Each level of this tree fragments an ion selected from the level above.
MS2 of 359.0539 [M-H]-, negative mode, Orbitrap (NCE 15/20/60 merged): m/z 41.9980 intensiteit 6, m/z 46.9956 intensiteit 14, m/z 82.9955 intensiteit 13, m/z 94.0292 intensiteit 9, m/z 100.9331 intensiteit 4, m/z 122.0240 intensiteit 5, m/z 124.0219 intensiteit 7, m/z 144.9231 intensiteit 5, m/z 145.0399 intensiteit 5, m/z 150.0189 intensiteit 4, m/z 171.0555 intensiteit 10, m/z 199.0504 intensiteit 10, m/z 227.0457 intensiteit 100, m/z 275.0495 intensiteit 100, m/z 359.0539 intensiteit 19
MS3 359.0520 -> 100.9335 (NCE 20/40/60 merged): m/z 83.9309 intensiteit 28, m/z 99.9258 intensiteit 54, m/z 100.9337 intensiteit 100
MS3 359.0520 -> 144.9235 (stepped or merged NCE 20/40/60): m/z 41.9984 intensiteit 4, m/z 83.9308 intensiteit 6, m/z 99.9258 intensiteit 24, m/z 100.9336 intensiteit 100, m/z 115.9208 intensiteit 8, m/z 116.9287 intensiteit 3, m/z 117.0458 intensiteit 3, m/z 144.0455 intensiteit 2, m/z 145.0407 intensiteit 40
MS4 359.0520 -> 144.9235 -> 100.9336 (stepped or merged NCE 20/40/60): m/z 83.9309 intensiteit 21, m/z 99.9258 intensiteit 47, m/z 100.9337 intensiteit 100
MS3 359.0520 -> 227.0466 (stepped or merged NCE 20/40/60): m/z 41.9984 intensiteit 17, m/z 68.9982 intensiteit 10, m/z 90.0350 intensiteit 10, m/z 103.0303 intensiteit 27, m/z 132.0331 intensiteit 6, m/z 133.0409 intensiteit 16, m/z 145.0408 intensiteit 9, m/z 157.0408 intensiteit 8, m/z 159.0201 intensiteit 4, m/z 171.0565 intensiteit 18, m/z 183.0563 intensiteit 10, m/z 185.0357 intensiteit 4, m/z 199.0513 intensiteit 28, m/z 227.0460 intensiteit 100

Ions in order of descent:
C17H15N2O3S2- -(C5H8S2)-> C12H7N2O3-
What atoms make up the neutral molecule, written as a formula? C17H16N2O3S2. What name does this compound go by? N-[2-(furan-3-yl)-2-hydroxy-2-(thiophen-2-yl)ethyl]-2-(methylsulfanyl)pyridine-3-carboxamide. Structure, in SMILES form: CSc1ncccc1C(=O)NCC(O)(c1ccoc1)c1cccs1.
